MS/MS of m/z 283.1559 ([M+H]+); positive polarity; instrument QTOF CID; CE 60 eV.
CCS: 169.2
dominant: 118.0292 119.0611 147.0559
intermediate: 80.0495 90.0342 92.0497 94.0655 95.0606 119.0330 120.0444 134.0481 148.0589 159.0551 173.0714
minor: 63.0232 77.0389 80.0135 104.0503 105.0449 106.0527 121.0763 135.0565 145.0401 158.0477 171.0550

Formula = C16H18N4O
Smiles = Cc1n[nH]cc1C1CCN(c2nccc3occc23)CC1
